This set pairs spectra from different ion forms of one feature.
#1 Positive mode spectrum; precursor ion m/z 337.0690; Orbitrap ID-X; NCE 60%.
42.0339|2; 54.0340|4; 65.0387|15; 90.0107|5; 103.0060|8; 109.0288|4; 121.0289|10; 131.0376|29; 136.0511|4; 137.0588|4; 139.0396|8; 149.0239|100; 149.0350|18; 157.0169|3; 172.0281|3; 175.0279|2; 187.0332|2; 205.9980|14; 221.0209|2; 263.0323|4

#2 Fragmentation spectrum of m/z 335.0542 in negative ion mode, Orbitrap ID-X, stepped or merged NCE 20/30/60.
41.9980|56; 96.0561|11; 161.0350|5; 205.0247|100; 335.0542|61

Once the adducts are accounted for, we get 336.0617 from 337.0690 as [M+H]+, 336.0615 from 335.0542 as [M-H]-.
FORMULA: C14H13ClN4O4
FRAGMENTS: from the [M+H]+ precursor, 149.0350 C7H5N2O2+, 149.0239 C8H5O3+, 131.0376 C5H8ClN2+, 121.0289 C7H5O2+, 65.0387 C5H5+
SMILES: Cc1nn(C)c(C(=O)NNC(=O)c2ccc3c(c2)OCO3)c1Cl
